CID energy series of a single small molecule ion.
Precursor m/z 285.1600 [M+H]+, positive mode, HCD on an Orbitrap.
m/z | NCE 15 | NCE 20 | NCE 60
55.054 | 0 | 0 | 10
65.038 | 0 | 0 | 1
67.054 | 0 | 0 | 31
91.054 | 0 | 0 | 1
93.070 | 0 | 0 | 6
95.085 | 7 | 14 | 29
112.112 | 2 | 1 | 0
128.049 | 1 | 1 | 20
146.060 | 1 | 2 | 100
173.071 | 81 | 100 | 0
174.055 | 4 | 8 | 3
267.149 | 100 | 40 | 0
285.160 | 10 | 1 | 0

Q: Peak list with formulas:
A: 267.149 C17H19N2O+; 173.071 C10H9N2O+; 128.049 C9H6N+; 95.085 C7H11+; 67.054 C5H7+
Q: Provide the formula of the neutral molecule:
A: C17H20N2O2
Q: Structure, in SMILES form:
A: OC1(CNC(=O)c2ccc3ccccc3n2)CCCCC1
